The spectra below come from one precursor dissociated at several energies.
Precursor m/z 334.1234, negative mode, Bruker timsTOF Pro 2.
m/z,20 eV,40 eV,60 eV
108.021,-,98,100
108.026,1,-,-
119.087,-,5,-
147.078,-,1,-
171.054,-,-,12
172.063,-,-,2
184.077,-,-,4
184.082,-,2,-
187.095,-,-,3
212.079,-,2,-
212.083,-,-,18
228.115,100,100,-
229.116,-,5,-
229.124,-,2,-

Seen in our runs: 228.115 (C13H14N3O-) tops the low-energy scan, 108.021 (C4H2N3O-) tops the high-energy scan.
adduct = [M-H]-
formula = C16H21N3O3S
smiles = CC(C)c1ccc(C(=O)Nc2ccn(CCS(C)(=O)=O)n2)cc1
